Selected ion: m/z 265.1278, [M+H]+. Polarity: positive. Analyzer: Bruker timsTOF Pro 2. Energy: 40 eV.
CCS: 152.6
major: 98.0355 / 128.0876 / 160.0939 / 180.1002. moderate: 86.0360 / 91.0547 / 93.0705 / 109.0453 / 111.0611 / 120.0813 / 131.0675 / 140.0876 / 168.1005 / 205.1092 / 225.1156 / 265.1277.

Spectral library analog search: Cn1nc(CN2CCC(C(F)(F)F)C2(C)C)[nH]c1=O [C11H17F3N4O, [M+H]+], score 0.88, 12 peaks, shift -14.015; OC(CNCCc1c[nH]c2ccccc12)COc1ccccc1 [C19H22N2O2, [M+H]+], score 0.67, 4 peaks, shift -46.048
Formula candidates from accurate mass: C12H19ClF2N2 (+0.2 ppm), C7H16F4N4O2 (-1.6 ppm), C10H15F3N4O (+2.8 ppm), C8H12N10O (+3.7 ppm), C13H14F2N4 (+7.1 ppm); 13 CHNOPSFCl formulas within 10 ppm
Deduce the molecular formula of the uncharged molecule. C10H15F3N4O
Interpreted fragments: 180.1002 C8H13F3N+; 128.0876 C7H11FN+; 98.0355 C3H4N3O+
Top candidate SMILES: CC1(C)C(C(F)(F)F)CCN1Cc1nc(=O)[nH][nH]1
